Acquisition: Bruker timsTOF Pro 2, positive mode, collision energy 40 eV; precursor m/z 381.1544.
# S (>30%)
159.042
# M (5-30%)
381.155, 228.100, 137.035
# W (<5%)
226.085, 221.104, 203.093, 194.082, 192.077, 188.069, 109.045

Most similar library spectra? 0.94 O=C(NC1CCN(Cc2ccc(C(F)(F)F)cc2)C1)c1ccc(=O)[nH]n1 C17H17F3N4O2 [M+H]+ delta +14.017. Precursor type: [M+H]+. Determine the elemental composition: C18H19F3N4O2. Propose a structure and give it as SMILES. Cn1nc(C(=O)NC2CCN(Cc3ccc(C(F)(F)F)cc3)C2)ccc1=O. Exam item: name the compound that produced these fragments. 1-methyl-6-oxo-N-(1-{[4-(trifluoromethyl)phenyl]methyl}pyrrolidin-3-yl)-1,6-dihydropyridazine-3-carboxamide.
